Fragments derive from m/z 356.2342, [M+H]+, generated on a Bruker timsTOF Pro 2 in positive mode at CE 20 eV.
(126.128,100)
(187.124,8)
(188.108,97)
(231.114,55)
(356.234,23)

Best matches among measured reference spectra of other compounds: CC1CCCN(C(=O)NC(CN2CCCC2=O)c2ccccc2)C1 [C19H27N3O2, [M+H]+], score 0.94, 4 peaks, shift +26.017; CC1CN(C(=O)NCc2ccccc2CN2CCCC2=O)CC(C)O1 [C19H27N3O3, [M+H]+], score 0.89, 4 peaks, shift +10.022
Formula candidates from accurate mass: C12H31FN7O2P (+2.4 ppm), C21H29N3O2 (+2.7 ppm), C18H30F5N (-8.2 ppm), C26H29N (-8.7 ppm); 30 CHNOPSFCl formulas within 10 ppm
Q: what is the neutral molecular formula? C21H29N3O2
Which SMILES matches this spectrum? c1ccccc1C(CN1CCCC1=O)NC(=O)N1CCC2(CCC2)CC1
Title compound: N-[2-(2-oxopyrrolidin-1-yl)-1-phenylethyl]-7-azaspiro[3.5]nonane-7-carboxamide
